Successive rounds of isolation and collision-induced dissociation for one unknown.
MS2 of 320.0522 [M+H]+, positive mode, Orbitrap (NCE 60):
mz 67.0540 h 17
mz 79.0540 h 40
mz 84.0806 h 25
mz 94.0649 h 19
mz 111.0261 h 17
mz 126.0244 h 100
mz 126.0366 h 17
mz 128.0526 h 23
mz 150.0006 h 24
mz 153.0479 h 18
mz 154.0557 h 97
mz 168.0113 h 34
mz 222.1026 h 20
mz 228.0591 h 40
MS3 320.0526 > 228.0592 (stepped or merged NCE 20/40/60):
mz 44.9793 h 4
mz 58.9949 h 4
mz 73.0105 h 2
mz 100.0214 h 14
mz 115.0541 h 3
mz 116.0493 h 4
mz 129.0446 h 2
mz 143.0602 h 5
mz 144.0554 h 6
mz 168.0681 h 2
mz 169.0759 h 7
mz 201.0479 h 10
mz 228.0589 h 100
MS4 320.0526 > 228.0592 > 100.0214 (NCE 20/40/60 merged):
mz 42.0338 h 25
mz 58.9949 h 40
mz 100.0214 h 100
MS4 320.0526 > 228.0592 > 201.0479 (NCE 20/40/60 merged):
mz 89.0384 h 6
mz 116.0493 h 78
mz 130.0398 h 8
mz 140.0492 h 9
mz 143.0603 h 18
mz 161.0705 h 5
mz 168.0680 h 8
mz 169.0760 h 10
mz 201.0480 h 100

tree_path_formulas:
C14H14N3O2S2+ -(C2H4O2S)-> C12H10N3S+ -(CHN)-> C11H9N2S+
FORMULA: C14H13N3O2S2
SMILES: O=S1(=O)N=C(Nc2nc3c(s2)CCCC3)c2ccccc21
